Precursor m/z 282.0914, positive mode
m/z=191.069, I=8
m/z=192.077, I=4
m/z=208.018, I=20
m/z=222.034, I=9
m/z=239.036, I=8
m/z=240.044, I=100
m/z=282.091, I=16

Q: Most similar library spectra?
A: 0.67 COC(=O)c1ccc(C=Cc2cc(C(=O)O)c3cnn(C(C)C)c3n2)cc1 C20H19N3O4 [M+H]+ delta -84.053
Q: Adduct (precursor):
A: [M+H]+
Q: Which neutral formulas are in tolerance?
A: C12H15N3O3S (+2.5 ppm), C17H12FNO2 (-3.9 ppm), C8H14F2N5O2P (-4.2 ppm); 18 CHNOPSFCl formulas within 5 ppm
Q: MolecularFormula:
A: C12H15N3O3S
Q: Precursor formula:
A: C12H16N3O3S+
Q: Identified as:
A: Ricobendazole
Q: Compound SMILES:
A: CCC[S+]([O-])c1ccc2nc(NC(=O)OC)[nH]c2c1
Q: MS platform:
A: Orbitrap ID-X
Q: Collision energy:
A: NCE 20
